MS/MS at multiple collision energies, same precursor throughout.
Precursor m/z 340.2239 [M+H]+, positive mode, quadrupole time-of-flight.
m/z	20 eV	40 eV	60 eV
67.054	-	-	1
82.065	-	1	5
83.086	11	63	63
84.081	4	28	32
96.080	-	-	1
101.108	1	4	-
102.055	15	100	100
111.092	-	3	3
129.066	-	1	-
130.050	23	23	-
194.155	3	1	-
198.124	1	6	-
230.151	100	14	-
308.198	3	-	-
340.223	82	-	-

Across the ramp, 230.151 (C10H20N3O3+) is the base peak at the low end and 102.055 (C4H8NO2+) at the high end.
Which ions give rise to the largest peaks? 230.151 C10H20N3O3+, 130.050 C5H8NO3+, 102.055 C4H8NO2+, 84.081 C5H10N+, 83.086 C6H11+. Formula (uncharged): C17H29N3O4. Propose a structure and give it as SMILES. COC(=O)N(C)CC(=O)NC1CCN(C(=O)C2CCCCC2)CC1. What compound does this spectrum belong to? methyl N-{[(1-cyclohexanecarbonylpiperidin-4-yl)carbamoyl]methyl}-N-methylcarbamate.
